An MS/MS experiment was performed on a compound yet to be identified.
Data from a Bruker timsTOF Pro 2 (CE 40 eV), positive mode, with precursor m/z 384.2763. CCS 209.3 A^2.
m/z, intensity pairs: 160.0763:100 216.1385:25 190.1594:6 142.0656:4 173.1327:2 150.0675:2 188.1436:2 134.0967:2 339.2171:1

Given [M+H]+, one obtains M = 384.2763 - 1.0073 = 383.2690 Da.
Candidate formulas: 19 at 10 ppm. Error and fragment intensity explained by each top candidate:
C14H35ClFN9 +0.6 ppm, 86%
C22H33N5O +1.3 ppm, 97%
C19H34FN5O2 -1.6 ppm, 10%
C20H38N3O2P -3.0 ppm, 10%
C21H37NO5 +4.8 ppm, 8%
In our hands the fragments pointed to C22H33N5O: +1.3 ppm, RDBE 9.
Formulas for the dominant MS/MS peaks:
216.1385 C14H18NO+, loss of C8H16N4
190.1594 C13H20N+, loss of C9H14N4O
160.0763 C10H10NO+, loss of C12H24N4
142.0656 C10H8N+, loss of C12H26N4O
Annotation: CN(C)C(CNC(=O)N1CCc2ccc(C(C)(C)C)cc2C1)c1cnn(C)c1, C22H33N5O
